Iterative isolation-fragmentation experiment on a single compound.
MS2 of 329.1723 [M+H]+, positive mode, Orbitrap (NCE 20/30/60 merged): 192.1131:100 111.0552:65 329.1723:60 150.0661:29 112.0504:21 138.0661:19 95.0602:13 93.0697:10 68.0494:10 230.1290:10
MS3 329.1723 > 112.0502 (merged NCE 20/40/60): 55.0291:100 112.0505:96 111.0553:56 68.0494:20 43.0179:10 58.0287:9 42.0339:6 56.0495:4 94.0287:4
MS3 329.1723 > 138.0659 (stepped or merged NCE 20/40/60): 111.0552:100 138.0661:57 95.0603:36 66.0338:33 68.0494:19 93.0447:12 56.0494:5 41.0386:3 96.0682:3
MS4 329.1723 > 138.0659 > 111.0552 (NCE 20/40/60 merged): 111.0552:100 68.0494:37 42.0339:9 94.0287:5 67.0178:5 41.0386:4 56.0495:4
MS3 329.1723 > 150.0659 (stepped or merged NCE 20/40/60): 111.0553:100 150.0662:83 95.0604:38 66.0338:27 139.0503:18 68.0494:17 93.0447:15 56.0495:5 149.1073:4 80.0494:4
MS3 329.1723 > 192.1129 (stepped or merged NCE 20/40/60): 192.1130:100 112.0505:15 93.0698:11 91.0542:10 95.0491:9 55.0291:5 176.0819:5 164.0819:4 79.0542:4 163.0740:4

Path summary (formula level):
C16H21N6O2+ -(C12H15N3O)-> C4H6N3O+
C16H21N6O2+ -(C10H13N3O)-> C6H8N3O+ -(CHN)-> C5H7N2O+
C16H21N6O2+ -(C9H13N3O)-> C7H8N3O+
C16H21N6O2+ -(C6H7N3O)-> C10H14N3O+
1. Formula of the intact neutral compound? C16H20N6O2
2. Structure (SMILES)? Cc1ccnc(C(=O)N2CCC(C3CC3)C2c2n[nH]c(=O)n2C)n1
